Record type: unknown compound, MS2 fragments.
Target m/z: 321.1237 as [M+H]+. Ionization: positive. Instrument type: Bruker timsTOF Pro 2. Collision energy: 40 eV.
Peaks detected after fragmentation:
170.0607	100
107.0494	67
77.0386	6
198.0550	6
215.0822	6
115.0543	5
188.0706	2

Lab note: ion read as [M+H]+, so M = 321.1237 - 1.0073 = 320.1164 Da.
59 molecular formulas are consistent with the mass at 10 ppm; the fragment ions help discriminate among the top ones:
C19H16N2O3 +1.0 ppm, 100%
C9H14F2N8O3 +2.3 ppm, 100%
C16H17FN2O4 -2.5 ppm, 100%
Coverage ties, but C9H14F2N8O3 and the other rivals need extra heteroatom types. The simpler C19H16N2O3 is right (+1.0 ppm; RDBE 13).
Consistent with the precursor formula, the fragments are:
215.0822 C12H11N2O2+, loss of C7H6O
198.0550 C12H8NO2+, loss of C7H9NO
170.0607 C11H8NO+, loss of C8H9NO2
107.0494 C7H7O+, loss of C12H10N2O2; hydroxybenzyl
77.0386 C6H5+, loss of C13H12N2O3; phenyl
Interpreted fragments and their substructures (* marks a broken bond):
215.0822 *NC(=O)c1cc(Oc2ccccc2)ccn1
198.0550 *C(=O)c1cc(Oc2ccccc2)ccn1
170.0607 *c1cc(Oc2ccccc2)ccn1
107.0494 *Cc1ccc(O)cc1
The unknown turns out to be N-[(4-hydroxyphenyl)methyl]-4-phenoxypyridine-2-carboxamide; its formula is C19H16N2O3 and its SMILES is O=C(NCc1ccc(O)cc1)c1cc(Oc2ccccc2)ccn1.
